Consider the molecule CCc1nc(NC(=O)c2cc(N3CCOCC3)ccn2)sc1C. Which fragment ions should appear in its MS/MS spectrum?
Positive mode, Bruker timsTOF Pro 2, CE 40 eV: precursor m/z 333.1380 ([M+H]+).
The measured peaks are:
<x>119.062 135.093 163.087 165.103 181.098 315.129 333.139</x>
<height>2 3 100 10 10 5 12</height>
<ion>"C7H7N2+" "C8H11N2+" "C9H11N2O+" "C9H13N2O+" "" "C16H19N4OS+" "C16H21N4O2S+"</ion>
CCS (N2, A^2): 183.3
